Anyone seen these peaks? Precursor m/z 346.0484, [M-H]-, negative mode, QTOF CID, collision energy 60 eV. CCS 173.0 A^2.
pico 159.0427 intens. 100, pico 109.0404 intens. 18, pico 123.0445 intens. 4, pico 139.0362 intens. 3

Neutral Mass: 347.0551
Candidate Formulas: C9H18ClN3O7S (+0.8 ppm), C17H14ClNO5 (-1.1 ppm), C13H12F3N3O3S (+1.5 ppm), C12H14ClF4NO4 (+2.7 ppm), C10H13N5O7S (+6.1 ppm); 108 CHNOPSFCl formulas within 10 ppm
Formula: C13H12F3N3O3S
Fragments: 159.0427 C8H6F3-, 109.0404 C5H5N2O-
Groups: sulfonamide; benzene ring; trifluoromethyl
Smiles: O=S(=O)(Cc1ccccc1C(F)(F)F)Nc1noc(C2CC2)n1
